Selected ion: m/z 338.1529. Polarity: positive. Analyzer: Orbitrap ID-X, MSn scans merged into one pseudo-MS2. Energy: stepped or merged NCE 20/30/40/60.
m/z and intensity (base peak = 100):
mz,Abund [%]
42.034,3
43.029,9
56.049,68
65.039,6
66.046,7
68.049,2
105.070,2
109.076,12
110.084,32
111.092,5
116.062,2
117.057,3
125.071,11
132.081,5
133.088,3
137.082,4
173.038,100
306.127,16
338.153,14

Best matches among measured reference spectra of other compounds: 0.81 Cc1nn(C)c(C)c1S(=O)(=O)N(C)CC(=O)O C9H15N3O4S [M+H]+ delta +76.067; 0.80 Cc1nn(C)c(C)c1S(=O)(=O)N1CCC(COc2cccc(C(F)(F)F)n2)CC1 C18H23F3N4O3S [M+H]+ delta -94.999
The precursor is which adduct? [M+H]+
From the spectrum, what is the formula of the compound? C16H23N3O3S
RDBE: 7
SMILES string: COC(CNS(=O)(=O)c1c(C)nn(C)c1C)c1ccccc1C
